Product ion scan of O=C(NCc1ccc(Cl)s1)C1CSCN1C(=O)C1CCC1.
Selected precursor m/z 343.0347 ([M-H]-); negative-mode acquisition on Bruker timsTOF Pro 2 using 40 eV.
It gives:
{192.049, 100}; {110.008, 55} C5H4NS-; {179.029, 54} C8H7N2OS-; {124.077, 45} C7H10NO-; {231.967, 31} C8H7ClNOS2-; {215.004, 30} C8H8ClN2OS-; {162.002, 30} C8H4NOS-; {228.026, 18}; {92.981, 17} C5HS-; {167.082, 16} C8H11N2O2-; {115.022, 12} C5H7OS-; {195.989, 12} C8H6NOS2-; {96.046, 12} C5H6NO-; {97.067, 11} C6H9O-; {142.034, 11} C6H8NOS-; {188.961, 10}
